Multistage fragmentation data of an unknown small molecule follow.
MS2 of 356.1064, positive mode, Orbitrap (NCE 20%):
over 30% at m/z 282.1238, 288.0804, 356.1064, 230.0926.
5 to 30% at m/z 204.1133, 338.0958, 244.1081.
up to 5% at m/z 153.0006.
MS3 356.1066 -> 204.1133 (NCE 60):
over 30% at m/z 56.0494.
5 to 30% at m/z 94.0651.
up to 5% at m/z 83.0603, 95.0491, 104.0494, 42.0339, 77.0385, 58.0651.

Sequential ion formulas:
C18H18N3O3S+ -(C7H4O2S)-> C11H14N3O+
Adduct	[M+H]+
Formula	C18H17N3O3S
Smiles	Cc1c(N2C(=O)CSC2c2ccco2)c(=O)n(-c2ccccc2)n1C
